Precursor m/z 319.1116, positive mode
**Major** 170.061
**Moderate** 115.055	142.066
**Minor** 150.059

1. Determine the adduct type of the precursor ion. [M+H]+
2. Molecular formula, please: C16H18N2O3S
3. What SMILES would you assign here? CS(=O)(=O)C1CCN(C(=O)c2c[nH]cc2-c2ccccc2)C1
4. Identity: 3-(3-methanesulfonylpyrrolidine-1-carbonyl)-4-phenyl-1H-pyrrole
5. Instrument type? Bruker timsTOF Pro 2
6. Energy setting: 40 eV
7. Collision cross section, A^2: 171.4
